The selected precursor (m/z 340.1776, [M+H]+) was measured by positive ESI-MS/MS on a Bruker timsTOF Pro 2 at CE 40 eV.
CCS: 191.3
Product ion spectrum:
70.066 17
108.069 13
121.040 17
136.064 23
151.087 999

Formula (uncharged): C18H21N5O2. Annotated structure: CC(C)(C)c1cc(C(=O)N2CCC(Oc3ccc(C#N)cn3)C2)[nH]n1.
